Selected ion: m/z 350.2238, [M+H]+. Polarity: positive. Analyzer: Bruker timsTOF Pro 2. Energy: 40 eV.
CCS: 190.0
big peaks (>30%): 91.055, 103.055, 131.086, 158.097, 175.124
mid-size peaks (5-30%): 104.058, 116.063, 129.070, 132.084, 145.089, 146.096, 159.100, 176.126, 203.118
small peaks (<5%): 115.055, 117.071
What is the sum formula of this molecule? C22H27N3O
Translate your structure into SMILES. NC1CN(CC(=O)NC2(c3ccccc3)CCC2)CC1c1ccccc1
